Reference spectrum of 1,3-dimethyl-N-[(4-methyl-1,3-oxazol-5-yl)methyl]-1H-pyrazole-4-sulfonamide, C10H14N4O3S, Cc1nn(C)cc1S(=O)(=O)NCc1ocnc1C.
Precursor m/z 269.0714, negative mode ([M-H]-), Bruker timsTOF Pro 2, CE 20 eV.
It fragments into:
high (> 30 %): m/z 269.0713 174.0345 159.0237
mid (5–30 %): m/z 186.0343 95.0619 82.0306
